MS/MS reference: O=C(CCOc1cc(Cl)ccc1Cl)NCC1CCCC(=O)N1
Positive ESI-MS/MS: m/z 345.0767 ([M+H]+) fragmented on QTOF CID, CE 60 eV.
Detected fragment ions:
intense (> 30 %) | 111.000; 112.076; 144.961; 146.977; 165.102; 172.967; 174.971
moderate (5–30 %) | 84.081; 95.061; 108.069; 108.984
CCS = 178.5
